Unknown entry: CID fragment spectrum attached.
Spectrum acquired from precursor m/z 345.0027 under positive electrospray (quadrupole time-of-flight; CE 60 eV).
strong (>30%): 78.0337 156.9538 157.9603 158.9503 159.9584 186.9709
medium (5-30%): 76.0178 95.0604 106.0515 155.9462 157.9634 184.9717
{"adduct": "[M+H]+", "neutral_mass": "343.9943", "precursor_ion": "C11H14BrN4O2S+", "fragments": "157.9603 C5H5BrN+; 156.9538 C5H4BrN+; 78.0337 C5H4N+", "formula": "C11H13BrN4O2S", "groups": "aniline nitrogen, sulfonamide, pyridine, pyrazole, aryl bromide", "smiles": "CCn1cc(S(=O)(=O)N(C)c2cc(Br)ccn2)cn1"}
